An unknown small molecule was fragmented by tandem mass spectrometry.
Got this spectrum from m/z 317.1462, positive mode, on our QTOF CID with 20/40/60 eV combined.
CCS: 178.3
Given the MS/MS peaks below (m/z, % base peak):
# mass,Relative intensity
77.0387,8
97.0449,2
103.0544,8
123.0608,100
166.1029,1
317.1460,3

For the [M+H]+ case the neutral comes to 317.1462 - 1.0073 = 316.1389 Da.
Taking C18H18F2N2O from the 43 candidates at 10 ppm (+0.6 ppm error, RDBE 10).
Consistent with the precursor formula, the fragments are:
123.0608 C8H8F+, loss of C10H11FN2O
103.0544 C8H7+, loss of C10H12F2N2O
77.0387 C6H5+, loss of C12H14F2N2O; phenyl
We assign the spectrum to 3-{[(4-fluoro-3-methylphenyl)methyl]amino}-1-(2-fluorophenyl)pyrrolidin-2-one, formula C18H18F2N2O, SMILES Cc1cc(CNC2CCN(c3ccccc3F)C2=O)ccc1F.
